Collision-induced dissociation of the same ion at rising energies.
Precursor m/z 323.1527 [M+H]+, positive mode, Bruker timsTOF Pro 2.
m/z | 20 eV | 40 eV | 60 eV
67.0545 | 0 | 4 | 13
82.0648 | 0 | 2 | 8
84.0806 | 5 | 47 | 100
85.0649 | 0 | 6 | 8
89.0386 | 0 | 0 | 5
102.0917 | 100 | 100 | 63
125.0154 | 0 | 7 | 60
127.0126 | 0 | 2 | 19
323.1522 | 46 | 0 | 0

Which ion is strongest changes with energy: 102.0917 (C5H12NO+) at the low end, 84.0806 (C5H10N+) at the high end.
- Which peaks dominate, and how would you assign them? 125.0154 C7H6Cl+; 102.0917 C5H12NO+; 84.0806 C5H10N+; 67.0545 C5H7+
- Identify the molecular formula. C17H23ClN2O2
- Structural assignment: O=C(NC1CCC(c2cccc(Cl)c2)C1)N1CCCC1CO
